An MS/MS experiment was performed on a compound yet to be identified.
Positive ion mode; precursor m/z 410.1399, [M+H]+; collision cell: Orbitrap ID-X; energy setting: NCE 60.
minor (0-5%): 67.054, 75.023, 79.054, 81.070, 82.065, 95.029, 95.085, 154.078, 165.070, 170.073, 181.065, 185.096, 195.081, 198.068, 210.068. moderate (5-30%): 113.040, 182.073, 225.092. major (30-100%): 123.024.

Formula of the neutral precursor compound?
C23H20FNO5
Suggested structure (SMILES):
COc1ccc2cc(OCC3(C(=O)O)CN(C(=O)c4ccc(F)cc4)C3)ccc2c1
